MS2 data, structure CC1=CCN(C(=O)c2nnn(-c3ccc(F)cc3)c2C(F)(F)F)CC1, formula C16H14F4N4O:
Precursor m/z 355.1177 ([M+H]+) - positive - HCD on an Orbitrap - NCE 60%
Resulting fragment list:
tall at m/z 182.0221,81.0700 [C6H9+],210.0173,200.0328,202.0284,79.0544 [C6H7+].
medium at m/z 150.0356,152.0312.
